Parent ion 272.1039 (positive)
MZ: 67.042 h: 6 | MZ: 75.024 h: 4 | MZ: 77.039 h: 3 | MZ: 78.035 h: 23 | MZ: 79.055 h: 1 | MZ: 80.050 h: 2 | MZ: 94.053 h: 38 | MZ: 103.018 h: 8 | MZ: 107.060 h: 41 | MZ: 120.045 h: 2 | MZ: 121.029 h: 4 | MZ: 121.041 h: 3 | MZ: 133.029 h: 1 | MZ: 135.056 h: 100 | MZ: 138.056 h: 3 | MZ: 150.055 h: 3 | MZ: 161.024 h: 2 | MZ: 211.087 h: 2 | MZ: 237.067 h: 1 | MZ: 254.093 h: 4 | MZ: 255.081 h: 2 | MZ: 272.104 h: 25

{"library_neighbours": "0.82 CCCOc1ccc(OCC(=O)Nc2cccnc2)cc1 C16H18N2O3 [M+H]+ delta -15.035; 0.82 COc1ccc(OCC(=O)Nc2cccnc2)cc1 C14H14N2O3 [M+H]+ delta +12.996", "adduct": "[M+H]+", "formula": "C14H13N3O3", "diagnostic_ions": "77.039 = phenyl", "smiles": "NC(=O)c1ccc(OCC(=O)Nc2ccccn2)cc1", "name": "4-{[(pyridin-2-yl)carbamoyl]methoxy}benzamide", "instrument": "Bruker timsTOF Pro 2", "collision_energy": "20/40/60 eV combined"}
